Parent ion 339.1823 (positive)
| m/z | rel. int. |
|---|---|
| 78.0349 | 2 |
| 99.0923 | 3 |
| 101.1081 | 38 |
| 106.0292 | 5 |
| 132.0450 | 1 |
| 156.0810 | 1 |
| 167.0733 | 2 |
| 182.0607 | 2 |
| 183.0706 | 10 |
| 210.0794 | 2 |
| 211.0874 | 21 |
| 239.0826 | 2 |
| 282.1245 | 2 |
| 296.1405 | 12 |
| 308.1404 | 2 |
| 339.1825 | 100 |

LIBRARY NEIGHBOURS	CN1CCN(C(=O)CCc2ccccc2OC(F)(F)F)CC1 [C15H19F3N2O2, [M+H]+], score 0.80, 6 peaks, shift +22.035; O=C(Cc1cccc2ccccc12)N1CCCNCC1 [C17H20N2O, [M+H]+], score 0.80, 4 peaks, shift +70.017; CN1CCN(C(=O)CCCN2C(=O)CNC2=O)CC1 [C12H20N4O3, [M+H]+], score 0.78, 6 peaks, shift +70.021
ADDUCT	[M+H]+
CANDIDATE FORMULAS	C16H23FN4O3 (-1.2 ppm), C19H22N4O2 (+2.2 ppm), C12H27FN6S2 (+8.2 ppm), C16H23F5N2 (-9.2 ppm); 38 CHNOPSFCl formulas within 10 ppm
FORMULA	C19H22N4O2
FRAGMENTS	296.1405 C17H18N3O2+, 211.0874 C13H11N2O+, 101.1081 C5H13N2+
SMILES	CN1CCN(C(=O)Cc2cccc(NC(=O)c3ccncc3)c2)CC1
INSTRUMENT	Bruker timsTOF Pro 2
COLLISION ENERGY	20/40/60 eV combined
CCS	180.5
